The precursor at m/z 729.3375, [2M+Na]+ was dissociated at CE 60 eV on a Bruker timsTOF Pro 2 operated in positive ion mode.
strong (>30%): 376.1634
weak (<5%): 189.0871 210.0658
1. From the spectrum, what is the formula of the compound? C20H23N3O3
2. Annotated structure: CN(Cc1cnn(C)c1)C(=O)COc1ccc2oc3c(c2c1)CCCC3
